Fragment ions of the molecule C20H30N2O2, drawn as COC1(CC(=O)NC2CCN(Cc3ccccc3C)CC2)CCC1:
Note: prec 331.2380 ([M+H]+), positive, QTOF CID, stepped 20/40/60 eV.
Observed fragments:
mz <- c(77.0392, 79.0547, 82.0655, 103.0546, 105.0703, 188.1439, 299.2119, 331.2388)
height <- c(8, 8, 2, 6, 100, 8, 7, 69)
ion <- c("C6H5+", "C6H7+", "C5H8N+", "C8H7+", "C8H9+", "C13H18N+", "C19H27N2O+", "C20H31N2O2+")
Ion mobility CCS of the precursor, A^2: 183.0
